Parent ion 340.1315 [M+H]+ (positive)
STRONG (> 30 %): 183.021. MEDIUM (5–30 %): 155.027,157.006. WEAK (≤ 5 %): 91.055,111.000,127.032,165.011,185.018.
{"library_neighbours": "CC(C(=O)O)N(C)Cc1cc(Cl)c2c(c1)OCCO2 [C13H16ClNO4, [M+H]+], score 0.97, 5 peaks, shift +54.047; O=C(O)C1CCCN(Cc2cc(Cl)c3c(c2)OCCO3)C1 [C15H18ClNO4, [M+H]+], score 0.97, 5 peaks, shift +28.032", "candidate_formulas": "C13H23FNO6P (-1.4 ppm), C17H22ClNO4 (+1.4 ppm), C18H18ClN5 (-2.5 ppm), C11H22F4NO4P (+5.8 ppm); 59 CHNOPSFCl formulas within 10 ppm", "formula": "C17H22ClNO4", "diagnostic_ions": "91.055 = benzyl/tropylium", "smiles": "CC1CC(C(=O)O)CC(C)N1Cc1cc(Cl)c2c(c1)OCCO2", "instrument": "Bruker timsTOF Pro 2", "collision_energy": "40 eV", "ccs": "180.3"}
